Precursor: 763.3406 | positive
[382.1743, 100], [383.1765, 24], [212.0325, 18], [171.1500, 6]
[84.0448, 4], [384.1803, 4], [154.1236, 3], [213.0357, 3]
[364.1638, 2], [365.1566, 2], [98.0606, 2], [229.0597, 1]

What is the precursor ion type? [2M+H]+. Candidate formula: C19H22F3N3O2. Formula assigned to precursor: C38H45F6N6O4+. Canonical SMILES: CC(C)(C)C1NC(=O)CCC1NC(=O)c1cc2ccc(C(F)(F)F)cc2[nH]1. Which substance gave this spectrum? N-[(2S,3R)-2-tert-butyl-6-oxopiperidin-3-yl]-6-(trifluoromethyl)-1H-indole-2-carboxamide. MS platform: Bruker timsTOF Pro 2. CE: stepped 20/40/60 eV. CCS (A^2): 267.3.
